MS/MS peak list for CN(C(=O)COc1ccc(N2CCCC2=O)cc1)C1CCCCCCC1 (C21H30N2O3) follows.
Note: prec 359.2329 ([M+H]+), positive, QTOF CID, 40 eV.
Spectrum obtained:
- Tall: 177.0789 [C10H11NO2+] / 190.0868 [C11H12NO2+] / 176.0713 [C10H10NO2+] / 122.0608 [C7H8NO+]
- Medium: 162.0921 [C10H12NO+] / 218.0816 [C12H12NO3+] / 249.1231 [C13H17N2O3+] / 69.0702 [C5H9+]
